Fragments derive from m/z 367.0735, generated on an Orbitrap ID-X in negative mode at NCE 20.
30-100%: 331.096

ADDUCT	[M+Cl]-
NEUTRAL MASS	332.1040
CANDIDATE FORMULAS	C16H17ClN4O2 (+0.3 ppm), C9H17ClN10S (-1.8 ppm), C8H15F3N6O5 (-4.5 ppm); 40 CHNOPSFCl formulas within 5 ppm
FORMULA	C16H17ClN4O2
NEUTRAL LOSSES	ClH (hydrogen chloride) to 331.096
SMILES	CN(Cc1cc(Cl)cn1C)C(=O)c1ccc2[nH]c(=O)n(C)c2c1
